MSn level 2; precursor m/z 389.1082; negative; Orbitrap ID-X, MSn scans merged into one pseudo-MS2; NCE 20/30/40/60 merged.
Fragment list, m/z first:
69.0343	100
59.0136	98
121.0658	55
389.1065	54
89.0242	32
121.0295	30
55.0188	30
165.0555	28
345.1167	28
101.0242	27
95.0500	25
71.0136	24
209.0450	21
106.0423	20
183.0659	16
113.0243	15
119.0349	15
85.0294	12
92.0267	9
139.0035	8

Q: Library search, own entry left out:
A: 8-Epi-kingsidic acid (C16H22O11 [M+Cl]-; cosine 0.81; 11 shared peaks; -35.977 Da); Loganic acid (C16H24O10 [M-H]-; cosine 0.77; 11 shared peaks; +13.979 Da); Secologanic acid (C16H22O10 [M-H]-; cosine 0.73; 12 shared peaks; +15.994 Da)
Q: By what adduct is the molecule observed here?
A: [M-H]-
Q: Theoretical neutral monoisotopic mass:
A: 390.1162
Q: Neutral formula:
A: C16H22O11
Q: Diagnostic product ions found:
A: 59.0136 = acetate or sugar cross-ring ion
Q: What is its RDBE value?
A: 6
Q: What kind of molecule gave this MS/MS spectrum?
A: Prenol lipids / Terpene glycosides
Q: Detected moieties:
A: carboxylic acid; alcohol; glycoside
Q: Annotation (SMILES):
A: C=CC1C(OC2OC(CO)C(O)C(O)C2O)OC=C(C(=O)O)C1CC(=O)O
Q: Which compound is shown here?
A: Secologanoside
